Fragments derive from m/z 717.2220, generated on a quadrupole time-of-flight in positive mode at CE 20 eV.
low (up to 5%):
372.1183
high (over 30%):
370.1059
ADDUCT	[2M+Na]+
FORMULA	C18H18FNO5
FRAGMENTS	370.1059 C18H18FNNaO5+
